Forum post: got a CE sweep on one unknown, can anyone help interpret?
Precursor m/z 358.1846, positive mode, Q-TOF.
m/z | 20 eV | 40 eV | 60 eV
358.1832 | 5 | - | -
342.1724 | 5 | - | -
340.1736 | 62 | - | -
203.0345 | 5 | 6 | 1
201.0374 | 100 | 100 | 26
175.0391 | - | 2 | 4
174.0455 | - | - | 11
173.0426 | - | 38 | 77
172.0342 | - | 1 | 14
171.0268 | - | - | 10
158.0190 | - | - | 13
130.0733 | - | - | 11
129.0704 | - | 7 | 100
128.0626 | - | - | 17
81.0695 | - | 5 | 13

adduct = [M+H]+
fragments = 340.1736 C21H26NOS+; 201.0374 C12H9OS+; 173.0426 C11H9S+; 172.0342 C11H8S+; 171.0268 C11H7S+; 158.0190 C10H6S+; 81.0695 C6H9+
formula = C21H27NO2S
smiles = c1(C(=O)NCCCC2CCCCC2O)sccc1-c1ccc(C)cc1
